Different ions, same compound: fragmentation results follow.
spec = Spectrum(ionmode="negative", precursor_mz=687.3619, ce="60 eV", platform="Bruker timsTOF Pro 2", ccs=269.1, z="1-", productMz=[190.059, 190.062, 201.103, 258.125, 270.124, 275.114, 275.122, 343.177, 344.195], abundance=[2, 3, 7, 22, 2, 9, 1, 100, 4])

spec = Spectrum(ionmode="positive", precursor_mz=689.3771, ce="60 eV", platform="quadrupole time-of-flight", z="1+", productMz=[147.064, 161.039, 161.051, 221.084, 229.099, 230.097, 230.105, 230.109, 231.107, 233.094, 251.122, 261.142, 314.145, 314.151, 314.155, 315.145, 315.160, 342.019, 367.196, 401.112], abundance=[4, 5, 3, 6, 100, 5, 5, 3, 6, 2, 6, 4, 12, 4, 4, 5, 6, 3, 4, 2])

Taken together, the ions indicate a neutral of 344.1846 from 687.3619 as [2M-H]-, 344.1849 from 689.3771 as [2M+H]+.
1. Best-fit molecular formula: C18H24N4O3
2. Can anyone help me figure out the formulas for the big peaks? from the [2M+H]+ precursor, 314.151 C17H20N3O3+, 229.099 C13H13N2O2+
3. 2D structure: CNC(=O)CCN(C)C(=O)c1ccc2c(c1)[nH]c(=O)n2C1CCCC1
